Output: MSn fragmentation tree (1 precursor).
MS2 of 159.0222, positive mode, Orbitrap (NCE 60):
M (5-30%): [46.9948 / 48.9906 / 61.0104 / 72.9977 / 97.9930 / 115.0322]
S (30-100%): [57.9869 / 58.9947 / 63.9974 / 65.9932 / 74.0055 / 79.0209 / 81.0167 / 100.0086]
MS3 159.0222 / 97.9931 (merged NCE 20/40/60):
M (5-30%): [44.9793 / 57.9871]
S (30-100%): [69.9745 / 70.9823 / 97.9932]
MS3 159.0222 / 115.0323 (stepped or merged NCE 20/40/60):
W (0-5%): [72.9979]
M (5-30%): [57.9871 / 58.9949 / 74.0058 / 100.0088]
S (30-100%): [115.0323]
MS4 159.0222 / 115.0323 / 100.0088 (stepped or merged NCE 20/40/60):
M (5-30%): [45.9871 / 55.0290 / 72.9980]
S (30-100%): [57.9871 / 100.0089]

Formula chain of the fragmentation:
C5H7N2O2S+, minus C2H5O2 gives C3H2N2S+
C5H7N2O2S+, minus CO2 gives C4H7N2S+, minus CH3 gives C3H4N2S+
Which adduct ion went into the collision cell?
[M+H]+
Composition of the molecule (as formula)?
C5H6N2O2S
Structure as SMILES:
CNc1ncc(C(=O)O)s1
